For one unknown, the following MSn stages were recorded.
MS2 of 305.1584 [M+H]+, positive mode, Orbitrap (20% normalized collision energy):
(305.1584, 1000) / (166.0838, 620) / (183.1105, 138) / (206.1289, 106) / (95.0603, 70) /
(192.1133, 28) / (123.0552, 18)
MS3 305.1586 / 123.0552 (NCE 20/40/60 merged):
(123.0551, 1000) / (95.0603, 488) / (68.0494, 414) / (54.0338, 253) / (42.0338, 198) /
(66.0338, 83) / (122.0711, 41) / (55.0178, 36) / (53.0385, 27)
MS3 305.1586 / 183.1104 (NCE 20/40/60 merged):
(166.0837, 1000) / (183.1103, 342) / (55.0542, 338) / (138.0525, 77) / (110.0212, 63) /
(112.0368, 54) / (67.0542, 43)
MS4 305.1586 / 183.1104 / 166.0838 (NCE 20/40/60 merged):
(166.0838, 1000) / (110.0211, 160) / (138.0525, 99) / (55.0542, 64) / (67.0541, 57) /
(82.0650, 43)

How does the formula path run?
C13H20F3N4O+, minus C7H13F3N2 gives C6H7N2O+
C13H20F3N4O+, minus C6H6N2O gives C7H14F3N2+, minus H3N gives C7H11F3N+
Question: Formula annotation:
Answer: C13H19F3N4O
Question: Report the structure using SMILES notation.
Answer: Cn1cc(CC(=O)NC2CCN(CC(F)(F)F)CC2)cn1
